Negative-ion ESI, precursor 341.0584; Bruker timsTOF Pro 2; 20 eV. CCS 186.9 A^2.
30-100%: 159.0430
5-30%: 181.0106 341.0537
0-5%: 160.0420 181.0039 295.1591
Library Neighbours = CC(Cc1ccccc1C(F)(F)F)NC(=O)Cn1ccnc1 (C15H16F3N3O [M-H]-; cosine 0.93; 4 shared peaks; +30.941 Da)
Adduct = [M-H]-
Formula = C15H13F3N2O2S
Groups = amide, benzene ring, thiophene, trifluoromethyl
Smiles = Cc1sc(C(N)=O)cc1NC(=O)Cc1ccc(C(F)(F)F)cc1
